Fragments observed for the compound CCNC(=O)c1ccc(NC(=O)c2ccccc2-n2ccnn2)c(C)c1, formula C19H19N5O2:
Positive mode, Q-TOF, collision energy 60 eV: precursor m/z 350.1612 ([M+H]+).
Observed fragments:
- 89.038 [49] C7H5+
- 91.054 [7] C7H7+
- 102.034 [8] C7H4N+
- 104.026 [10]
- 106.065 [6] C7H8N+
- 116.050 [100] C8H6N+
- 143.061 [11] C9H7N2+
- 144.044 [9] C9H6NO+
Collision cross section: 177.8
